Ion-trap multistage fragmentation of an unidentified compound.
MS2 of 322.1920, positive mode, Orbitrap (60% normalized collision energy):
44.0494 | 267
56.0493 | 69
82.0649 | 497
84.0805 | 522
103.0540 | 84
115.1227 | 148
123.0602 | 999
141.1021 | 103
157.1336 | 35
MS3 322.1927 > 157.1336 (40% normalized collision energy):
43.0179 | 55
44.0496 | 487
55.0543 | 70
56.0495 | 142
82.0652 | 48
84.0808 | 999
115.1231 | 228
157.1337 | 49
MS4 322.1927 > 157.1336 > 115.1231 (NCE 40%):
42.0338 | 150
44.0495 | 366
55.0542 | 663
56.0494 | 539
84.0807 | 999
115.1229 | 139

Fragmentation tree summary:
C17H25FN3O2+ -(C9H8FNO)-> C8H17N2O+ -(C2H2O)-> C6H15N2+
1. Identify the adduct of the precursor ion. [M+H]+
2. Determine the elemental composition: C17H24FN3O2
3. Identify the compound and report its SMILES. CC(=O)N1CCC(CN(C)C(=O)NCc2ccc(F)c(C)c2)C1
